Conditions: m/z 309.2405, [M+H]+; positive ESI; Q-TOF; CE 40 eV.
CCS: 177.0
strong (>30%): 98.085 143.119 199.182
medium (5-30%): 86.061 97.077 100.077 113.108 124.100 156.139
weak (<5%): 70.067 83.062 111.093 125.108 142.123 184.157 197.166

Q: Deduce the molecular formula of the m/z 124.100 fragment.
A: C7H12N2+
Q: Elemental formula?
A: C15H28N6O
Q: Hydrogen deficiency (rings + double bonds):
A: 5
Q: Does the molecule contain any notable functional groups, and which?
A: alcohol; tertiary amine; piperazine
Q: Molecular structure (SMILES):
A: CC(C)(C)C(O)CN1CCN(Cc2nnnn2C2CC2)CC1
